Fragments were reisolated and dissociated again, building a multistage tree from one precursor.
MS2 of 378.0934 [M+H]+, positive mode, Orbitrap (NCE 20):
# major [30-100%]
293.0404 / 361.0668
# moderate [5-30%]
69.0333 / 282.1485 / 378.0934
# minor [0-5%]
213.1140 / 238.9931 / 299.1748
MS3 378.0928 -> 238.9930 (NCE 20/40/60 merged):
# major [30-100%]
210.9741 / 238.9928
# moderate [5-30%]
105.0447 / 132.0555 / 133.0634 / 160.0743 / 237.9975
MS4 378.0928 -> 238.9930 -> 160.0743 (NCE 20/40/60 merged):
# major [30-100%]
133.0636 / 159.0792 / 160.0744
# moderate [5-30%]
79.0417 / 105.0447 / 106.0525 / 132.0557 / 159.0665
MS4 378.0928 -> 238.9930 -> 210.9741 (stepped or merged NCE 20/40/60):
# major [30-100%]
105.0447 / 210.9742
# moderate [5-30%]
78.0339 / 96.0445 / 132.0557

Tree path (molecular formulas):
C16H21BrN5O+ -(C8H13NO)-> C8H8BrN4+ -(CH2N)-> C7H6BrN3+
- Which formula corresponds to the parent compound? C16H20BrN5O
- What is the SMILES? O=C(Nc1c[nH]c2ncc(Br)c(N3CCCC(N)C3)c12)C1CC1
